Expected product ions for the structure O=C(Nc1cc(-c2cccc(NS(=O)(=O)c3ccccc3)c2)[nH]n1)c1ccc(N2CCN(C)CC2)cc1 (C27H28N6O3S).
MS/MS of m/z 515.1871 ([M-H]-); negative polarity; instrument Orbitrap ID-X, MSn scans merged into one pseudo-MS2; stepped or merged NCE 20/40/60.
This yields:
strong: 198.054 [C10H6N4O-]	199.062	304.119 [C17H14N5O-]	515.185 [C27H27N6O3S-]. medium: 141.002 [C6H5O2S-]	171.044	172.075	303.123	330.135 [C19H16N5O-]	374.185. weak: 41.998 [CNO-]	116.051 [C8H6N-]	143.061 [C9H7N2-]	275.093	331.142	359.161 [C20H19N6O-].
